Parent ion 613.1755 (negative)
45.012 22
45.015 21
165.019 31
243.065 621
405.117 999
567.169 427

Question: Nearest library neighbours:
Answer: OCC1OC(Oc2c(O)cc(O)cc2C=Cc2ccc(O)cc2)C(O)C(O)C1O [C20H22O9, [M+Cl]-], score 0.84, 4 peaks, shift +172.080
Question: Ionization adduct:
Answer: [M+HCOO]-
Question: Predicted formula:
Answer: C26H32O14
Question: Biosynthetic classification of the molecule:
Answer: Shikimates and Phenylpropanoids / Stilbenoids
Question: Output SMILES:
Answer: C1(O)C(O)C(CO)OC(Oc2cc(O)cc(C=Cc3ccc(OC4OC(CO)C(O)C(O)C4O)cc3O)c2)C1O
Question: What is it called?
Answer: Mulberroside A
Question: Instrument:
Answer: Orbitrap ID-X
Question: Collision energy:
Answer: 20% (normalized)
